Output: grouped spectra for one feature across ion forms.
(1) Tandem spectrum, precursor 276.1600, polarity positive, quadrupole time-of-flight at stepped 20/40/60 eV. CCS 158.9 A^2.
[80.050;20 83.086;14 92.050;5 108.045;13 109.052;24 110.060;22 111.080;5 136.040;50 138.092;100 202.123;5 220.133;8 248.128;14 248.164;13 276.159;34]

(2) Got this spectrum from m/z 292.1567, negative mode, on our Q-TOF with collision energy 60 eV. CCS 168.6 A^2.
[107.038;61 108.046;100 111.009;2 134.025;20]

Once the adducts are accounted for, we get 293.1633 from 276.1600 as [M+H-H2O]+, 293.1640 from 292.1567 as [M-H]-.
1. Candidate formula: C16H23NO4
2. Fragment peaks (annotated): from the [M+H-H2O]+ precursor, 138.092 C8H12NO+; 136.040 C7H6NO2+; 110.060 C6H8NO+; 109.052 C6H7NO+; 80.050 C5H6N+
3. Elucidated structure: CCOc1ccccc1NC(=O)CC(CC)(CC)C(=O)O
4. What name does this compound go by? 3-[(2-ethoxyphenyl)carbamoyl]-2,2-diethylpropanoic acid
